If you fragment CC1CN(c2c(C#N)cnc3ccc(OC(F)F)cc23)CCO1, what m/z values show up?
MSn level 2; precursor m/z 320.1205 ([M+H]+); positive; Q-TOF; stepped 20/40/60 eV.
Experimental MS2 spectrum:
Mz 168.067 Int 6
Mz 185.071 Int 12
Mz 194.072 Int 8 C12H8N3+
Mz 195.079 Int 11
Mz 212.082 Int 16
Mz 235.067 Int 6 C12H9F2N2O+
Mz 262.080 Int 15 C13H10F2N3O+
Mz 320.121 Int 100 C16H16F2N3O2+
